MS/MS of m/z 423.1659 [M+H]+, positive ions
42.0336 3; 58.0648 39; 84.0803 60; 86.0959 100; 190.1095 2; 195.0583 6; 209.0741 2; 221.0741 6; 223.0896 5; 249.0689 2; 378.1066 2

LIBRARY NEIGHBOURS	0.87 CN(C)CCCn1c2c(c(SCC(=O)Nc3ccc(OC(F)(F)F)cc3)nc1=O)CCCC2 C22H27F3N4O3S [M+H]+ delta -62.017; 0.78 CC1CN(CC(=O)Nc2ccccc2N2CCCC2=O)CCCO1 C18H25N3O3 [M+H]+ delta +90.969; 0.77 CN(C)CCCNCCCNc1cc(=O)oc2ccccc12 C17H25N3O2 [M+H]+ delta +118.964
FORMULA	C20H24F2N4O2S
FRAGMENTS	221.0741 C11H13N2OS+; 195.0583 C9H11N2OS+; 86.0959 C5H12N+; 84.0803 C5H10N+; 58.0648 C3H8N+
RDBE	10
SMILES	CN(C)CCCn1c2c(c(SCC(=O)Nc3ccc(F)cc3F)nc1=O)CCC2
INSTRUMENT	Orbitrap ID-X
COLLISION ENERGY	NCE 60%
